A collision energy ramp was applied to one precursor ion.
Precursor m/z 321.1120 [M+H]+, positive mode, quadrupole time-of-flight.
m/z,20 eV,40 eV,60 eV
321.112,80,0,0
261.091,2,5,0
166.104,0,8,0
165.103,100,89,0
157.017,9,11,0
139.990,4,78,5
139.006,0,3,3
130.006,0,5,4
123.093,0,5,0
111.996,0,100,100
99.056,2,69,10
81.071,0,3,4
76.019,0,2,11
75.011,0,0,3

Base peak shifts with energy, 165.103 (C9H13N2O+) first, then 111.996 (C5H3ClN+) at the top of the ramp.
Determine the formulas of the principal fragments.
165.103 C9H13N2O+; 157.017 C6H6ClN2O+; 139.990 C6H3ClNO+; 111.996 C5H3ClN+; 99.056 C4H7N2O+; 76.019 C5H2N+
Molecular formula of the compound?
C15H17ClN4O2
2D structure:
Cc1nnc(CC2CCC(NC(=O)c3ncccc3Cl)C2)o1
